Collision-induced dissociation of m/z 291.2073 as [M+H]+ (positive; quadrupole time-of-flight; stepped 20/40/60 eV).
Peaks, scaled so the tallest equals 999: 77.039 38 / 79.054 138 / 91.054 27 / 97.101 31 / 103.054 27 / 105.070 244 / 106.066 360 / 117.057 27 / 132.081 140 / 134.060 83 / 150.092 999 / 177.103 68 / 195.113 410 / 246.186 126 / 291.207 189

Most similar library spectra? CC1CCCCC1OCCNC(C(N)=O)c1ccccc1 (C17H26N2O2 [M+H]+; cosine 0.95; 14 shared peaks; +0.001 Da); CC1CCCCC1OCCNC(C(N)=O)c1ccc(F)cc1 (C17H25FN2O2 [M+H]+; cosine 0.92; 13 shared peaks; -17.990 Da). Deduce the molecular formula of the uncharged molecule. C17H26N2O2. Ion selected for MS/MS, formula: C17H27N2O2+. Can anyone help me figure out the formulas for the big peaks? 195.113 C10H15N2O2+; 150.092 C9H12NO+; 132.081 C9H10N+; 106.066 C7H8N+; 105.070 C8H9+. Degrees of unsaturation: 6. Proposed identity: 2-{[2-(cycloheptyloxy)ethyl]amino}-2-phenylacetamide. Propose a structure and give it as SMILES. O=C(N)C(NCCOC1CCCCCC1)c1ccccc1.
